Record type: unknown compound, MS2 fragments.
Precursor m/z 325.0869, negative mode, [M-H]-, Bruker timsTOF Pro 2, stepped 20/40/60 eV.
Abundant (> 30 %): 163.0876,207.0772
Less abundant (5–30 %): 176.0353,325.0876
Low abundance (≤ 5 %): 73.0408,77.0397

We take [M-H]-, so the intact neutral weighs 325.0869 + 1.0073 = 326.0942 Da.
Taking C14H18N2O5S from the 75 candidates at 10 ppm (+1.6 ppm error, RDBE 7).
Working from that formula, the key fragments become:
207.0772 C10H11N2O3-, loss of C4H6O2S
176.0353 C9H6NO3-, loss of C5H11NO2S
163.0876 C9H11N2O-, loss of C5H6O4S
73.0408 C2H5N2O-, loss of C12H12O4S
Annotated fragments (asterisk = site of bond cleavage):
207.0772 *N(C)C(=O)NCc1cccc(C(=O)O)c1
176.0353 *C(=O)NCc1cccc(C(=O)O)c1
163.0876 *c1cccc(CNC(=O)N(*)C)c1
73.0408 *NC(=O)N(*)C
In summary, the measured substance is CN(C(=O)NCc1cccc(C(=O)O)c1)C1CCS(=O)(=O)C1, of composition C14H18N2O5S.
